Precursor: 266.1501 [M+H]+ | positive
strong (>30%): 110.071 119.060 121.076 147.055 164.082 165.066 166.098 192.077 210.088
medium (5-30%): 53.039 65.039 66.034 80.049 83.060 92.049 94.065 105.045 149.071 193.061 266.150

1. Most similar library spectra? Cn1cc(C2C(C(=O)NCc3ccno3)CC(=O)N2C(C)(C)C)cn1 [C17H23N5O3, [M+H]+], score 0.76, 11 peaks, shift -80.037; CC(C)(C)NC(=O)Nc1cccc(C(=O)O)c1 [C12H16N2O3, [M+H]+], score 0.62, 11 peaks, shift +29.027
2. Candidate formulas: C13H19N3O3 (+0.7 ppm), C11H21F2N3S (+1.5 ppm), C10H20FN3O4 (-3.6 ppm), C8H20ClN7O (+3.9 ppm); 5 CHNOPSFCl formulas within 5 ppm
3. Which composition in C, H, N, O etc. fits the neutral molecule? C13H19N3O3
4. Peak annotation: 210.088 C9H12N3O3+; 164.082 C8H10N3O+; 121.076 C7H9N2+
5. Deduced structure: Cn1cc(C2C(C(=O)O)CC(=O)N2C(C)(C)C)cn1
6. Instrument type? Orbitrap ID-X, MSn scans merged into one pseudo-MS2
7. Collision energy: NCE 15/20/30/40/60 merged
